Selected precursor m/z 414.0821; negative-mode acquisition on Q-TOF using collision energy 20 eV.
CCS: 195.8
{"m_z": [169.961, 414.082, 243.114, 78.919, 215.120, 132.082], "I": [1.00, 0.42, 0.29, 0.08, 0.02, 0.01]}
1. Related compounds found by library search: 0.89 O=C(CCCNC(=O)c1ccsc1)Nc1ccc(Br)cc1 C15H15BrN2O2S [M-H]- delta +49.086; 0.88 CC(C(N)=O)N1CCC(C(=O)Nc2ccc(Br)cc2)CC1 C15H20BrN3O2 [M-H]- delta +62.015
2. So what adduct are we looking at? [M-H]-
3. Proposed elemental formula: C20H22BrN3O2
4. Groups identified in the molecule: amide, tertiary amine, benzene ring, aryl bromide
5. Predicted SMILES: c1ccc(Br)c(NC(=O)CN(C)CC(=O)Nc2ccc3c(c2)CCC3)c1
